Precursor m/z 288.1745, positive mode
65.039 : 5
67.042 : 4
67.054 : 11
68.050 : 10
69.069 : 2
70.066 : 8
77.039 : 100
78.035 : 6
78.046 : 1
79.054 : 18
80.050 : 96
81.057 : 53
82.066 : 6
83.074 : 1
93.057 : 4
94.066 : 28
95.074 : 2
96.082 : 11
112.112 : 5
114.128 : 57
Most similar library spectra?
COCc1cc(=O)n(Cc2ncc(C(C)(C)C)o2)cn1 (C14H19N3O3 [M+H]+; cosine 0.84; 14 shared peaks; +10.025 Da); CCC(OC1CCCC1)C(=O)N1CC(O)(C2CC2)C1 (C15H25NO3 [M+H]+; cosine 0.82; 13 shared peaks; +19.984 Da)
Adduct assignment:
[M+H]+
Which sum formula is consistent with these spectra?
C13H25N3O2S
Assigned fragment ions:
114.128 C7H16N+, 96.082 C6H10N+, 94.066 C6H8N+, 81.057 C5H7N+, 80.050 C5H6N+, 79.054 C6H7+, 77.039 C6H5+, 67.054 C5H7+
Deduced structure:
CCC1CCN(S(=O)(=O)NC2CC3(C2)CC3N)CC1
MS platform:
Bruker timsTOF Pro 2
CE:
60 eV
CCS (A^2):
170.0
